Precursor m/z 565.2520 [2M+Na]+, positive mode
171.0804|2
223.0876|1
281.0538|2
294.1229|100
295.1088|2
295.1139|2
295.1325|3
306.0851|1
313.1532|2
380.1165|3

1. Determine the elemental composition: C15H17N3O2
2. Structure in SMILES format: CC(=O)N1CC(C(=O)Nc2ccc3[nH]c(C)cc3c2)C1
3. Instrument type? Bruker timsTOF Pro 2
4. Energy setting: stepped 20/40/60 eV
5. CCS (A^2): 224.4
